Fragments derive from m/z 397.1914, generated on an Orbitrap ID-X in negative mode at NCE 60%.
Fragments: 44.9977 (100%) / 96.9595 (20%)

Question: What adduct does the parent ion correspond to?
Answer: [M+HCOO]-
Question: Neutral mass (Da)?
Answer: 352.1933
Question: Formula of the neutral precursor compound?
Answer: C17H28N4O2S
